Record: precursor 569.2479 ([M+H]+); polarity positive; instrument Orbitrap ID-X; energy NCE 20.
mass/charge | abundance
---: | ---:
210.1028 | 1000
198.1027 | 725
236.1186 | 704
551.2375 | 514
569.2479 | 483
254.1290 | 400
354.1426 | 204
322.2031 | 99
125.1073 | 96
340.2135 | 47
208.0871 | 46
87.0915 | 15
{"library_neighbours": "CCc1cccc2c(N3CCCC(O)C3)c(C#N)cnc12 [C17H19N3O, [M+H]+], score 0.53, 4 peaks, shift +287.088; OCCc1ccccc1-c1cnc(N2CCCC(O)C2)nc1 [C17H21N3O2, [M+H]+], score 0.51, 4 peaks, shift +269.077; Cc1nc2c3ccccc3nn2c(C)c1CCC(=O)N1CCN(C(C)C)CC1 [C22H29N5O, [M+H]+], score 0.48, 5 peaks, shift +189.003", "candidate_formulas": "C29H31F3N6O3 (-0.6 ppm), C28H39Cl2F5N2 (-0.7 ppm), C34H36F4OS (-2.9 ppm); 249 CHNOPSFCl formulas within 5 ppm", "formula": "C29H31F3N6O3", "fragments": "236.1186 C15H14N3+; 210.1028 C13H12N3+; 198.1027 C12H12N3+", "class": "Benzoic acids and derivatives", "smiles": "O=C(NCC(=O)N1CCC(NC2CCC(O)(c3ccc(-c4ncccn4)cn3)CC2)C1)c1cccc(C(F)(F)F)c1"}
